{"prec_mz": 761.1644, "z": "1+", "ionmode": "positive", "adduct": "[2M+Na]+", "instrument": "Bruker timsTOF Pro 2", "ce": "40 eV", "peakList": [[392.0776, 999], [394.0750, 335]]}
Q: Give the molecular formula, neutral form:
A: C19H16ClN3O3
